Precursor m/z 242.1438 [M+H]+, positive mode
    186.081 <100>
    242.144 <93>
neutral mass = 241.1361
candidate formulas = C10H19N5S (+1.7 ppm), C7H20FN5OS (-3.1 ppm), C9H21ClFN3O (+3.3 ppm), C8H21FN3O2P (+4.1 ppm)
formula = C10H19N5S
class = Organoheterocyclic compounds > Triazines > 1,3,5-triazines
smiles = CCNc1nc(NC(C)(C)C)nc(SC)n1
name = Terbutryn
instrument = Orbitrap ID-X
collision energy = NCE 20
